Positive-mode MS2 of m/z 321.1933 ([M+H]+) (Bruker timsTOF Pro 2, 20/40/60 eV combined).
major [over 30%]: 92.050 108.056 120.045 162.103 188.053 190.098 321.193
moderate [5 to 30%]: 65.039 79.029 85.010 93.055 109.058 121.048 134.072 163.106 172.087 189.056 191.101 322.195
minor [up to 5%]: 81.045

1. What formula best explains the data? C16H24N4O3
2. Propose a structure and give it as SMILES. CC(C)CC(NC(=O)C1CCN(c2cnccn2)CC1)C(=O)O
